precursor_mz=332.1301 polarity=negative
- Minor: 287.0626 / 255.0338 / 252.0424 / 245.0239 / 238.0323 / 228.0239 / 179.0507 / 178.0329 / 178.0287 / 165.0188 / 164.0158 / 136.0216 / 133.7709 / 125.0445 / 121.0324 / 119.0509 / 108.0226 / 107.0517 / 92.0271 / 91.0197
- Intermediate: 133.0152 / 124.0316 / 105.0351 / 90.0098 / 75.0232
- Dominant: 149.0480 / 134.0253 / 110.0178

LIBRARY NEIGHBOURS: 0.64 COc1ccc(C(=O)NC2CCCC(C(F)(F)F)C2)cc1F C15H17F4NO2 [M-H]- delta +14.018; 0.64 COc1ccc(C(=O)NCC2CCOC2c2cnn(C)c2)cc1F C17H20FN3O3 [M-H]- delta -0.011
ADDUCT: [M-H]-
FORMULA: C18H20FNO4
PRECURSOR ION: C18H19FNO4-
FRAGMENTS: 149.0480 C8H7NO2-; 134.0253 C7H4NO2-; 133.0152 C7H3NO2-; 110.0178 C6H3FO-; 75.0232 C6H3-
SMILES: COc1ccc(OC)c(C(C)NC(=O)c2ccc(OC)c(F)c2)c1
NAME: N-[1-(2,5-dimethoxyphenyl)ethyl]-3-fluoro-4-methoxybenzamide
INSTRUMENT: Bruker timsTOF Pro 2
COLLISION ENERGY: 60 eV
CCS: 183.5
